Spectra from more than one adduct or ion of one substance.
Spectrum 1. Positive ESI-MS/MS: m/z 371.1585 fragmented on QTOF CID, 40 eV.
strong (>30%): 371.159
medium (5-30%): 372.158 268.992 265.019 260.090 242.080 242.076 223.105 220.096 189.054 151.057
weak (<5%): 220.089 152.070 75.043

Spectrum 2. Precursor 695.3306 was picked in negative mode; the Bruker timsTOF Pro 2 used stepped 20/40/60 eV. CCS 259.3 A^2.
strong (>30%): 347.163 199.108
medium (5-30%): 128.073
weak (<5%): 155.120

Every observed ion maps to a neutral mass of 348.1693 from 371.1585 as [M+Na]+, 348.1689 from 695.3306 as [2M-H]-.
- Give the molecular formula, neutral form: C18H24N2O5
- Fragment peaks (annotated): from the [2M-H]- precursor, 347.163 C18H23N2O5-, 199.108 C9H15N2O3-, 155.120 C8H15N2O-, 128.073 C6H10NO2-
- SMILES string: COc1ccccc1CC(=O)N(C)CC(=O)N1CCC(C(=O)O)CC1
